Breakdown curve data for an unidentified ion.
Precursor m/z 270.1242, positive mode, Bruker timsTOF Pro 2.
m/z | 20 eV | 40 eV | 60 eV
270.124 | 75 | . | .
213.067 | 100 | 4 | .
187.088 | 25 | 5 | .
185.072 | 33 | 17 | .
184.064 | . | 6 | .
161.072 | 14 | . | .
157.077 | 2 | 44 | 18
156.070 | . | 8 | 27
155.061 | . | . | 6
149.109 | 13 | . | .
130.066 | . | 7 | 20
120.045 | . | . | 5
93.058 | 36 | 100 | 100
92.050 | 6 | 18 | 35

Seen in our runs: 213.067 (C12H9N2O2+) tops the low-energy scan, 93.058 (C6H7N+) tops the high-energy scan.
ADDUCT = [M+H]+
FRAGMENTS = 213.067 C12H9N2O2+; 187.088 C11H11N2O+; 185.072 C11H9N2O+; 161.072 C9H9N2O+; 157.077 C10H9N2+; 156.070 C10H8N2+; 149.109 C9H13N2+; 93.058 C6H7N+
FORMULA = C15H15N3O2
SMILES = O=C(NC1CC1)c1ncccc1OCc1ccncc1
